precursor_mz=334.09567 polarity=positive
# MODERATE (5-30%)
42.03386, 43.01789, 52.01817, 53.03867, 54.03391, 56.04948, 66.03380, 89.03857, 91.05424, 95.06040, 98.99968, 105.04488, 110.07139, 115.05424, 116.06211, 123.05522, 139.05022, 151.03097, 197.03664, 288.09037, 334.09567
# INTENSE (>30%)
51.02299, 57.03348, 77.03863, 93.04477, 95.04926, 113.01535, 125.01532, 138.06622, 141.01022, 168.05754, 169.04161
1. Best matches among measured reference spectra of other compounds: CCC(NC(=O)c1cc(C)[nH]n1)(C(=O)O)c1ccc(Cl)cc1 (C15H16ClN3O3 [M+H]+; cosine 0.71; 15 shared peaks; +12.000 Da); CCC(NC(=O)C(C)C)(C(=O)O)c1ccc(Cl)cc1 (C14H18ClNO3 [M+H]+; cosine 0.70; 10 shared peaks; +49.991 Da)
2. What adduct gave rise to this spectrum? [M+H]+
3. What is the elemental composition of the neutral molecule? C16H16ClN3O3
4. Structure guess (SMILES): CCC(NC(=O)c1ccnc(C)n1)(C(=O)O)c1ccc(Cl)cc1
5. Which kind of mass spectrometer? Orbitrap ID-X, MSn scans merged into one pseudo-MS2
6. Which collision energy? NCE 20/30/40/60 merged
